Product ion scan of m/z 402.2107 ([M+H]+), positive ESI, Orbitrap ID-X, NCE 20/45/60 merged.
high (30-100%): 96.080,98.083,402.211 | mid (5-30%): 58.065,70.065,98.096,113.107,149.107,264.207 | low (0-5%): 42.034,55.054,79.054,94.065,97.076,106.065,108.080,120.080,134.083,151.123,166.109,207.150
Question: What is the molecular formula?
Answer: C18H26F3N5O2
Question: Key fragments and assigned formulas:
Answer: 149.107 C9H13N2+; 98.096 C6H12N+; 98.083 C5H10N2+; 96.080 C6H10N+; 70.065 C4H8N+
Question: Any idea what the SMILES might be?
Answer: CN1CCN(CC#CCOC2CCN(Cc3nnc(C(F)(F)F)o3)CC2)CC1
